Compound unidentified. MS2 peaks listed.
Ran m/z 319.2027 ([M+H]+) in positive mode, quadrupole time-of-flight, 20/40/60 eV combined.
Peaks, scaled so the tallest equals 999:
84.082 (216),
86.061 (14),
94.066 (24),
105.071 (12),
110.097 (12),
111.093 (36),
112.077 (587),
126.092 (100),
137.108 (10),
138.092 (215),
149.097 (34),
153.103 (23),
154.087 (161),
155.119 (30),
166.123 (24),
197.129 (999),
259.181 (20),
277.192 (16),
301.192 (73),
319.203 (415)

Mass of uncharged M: 318.1943. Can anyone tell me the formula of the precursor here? C18H27N2O3+. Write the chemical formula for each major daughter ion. 301.192 C18H25N2O2+; 197.129 C10H17N2O2+; 154.087 C8H12NO2+; 138.092 C8H12NO+; 126.092 C7H12NO+; 112.077 C6H10NO+; 111.093 C6H11N2+; 84.082 C5H10N+. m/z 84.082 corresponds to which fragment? C5H10N+. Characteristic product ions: 84.082 = tetrahydropyridinium (piperidine type). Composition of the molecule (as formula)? C18H26N2O3. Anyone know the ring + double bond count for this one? 7. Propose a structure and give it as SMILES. CC(=O)N1CCCC(C(=O)NCCOc2cc(C)cc(C)c2)C1.
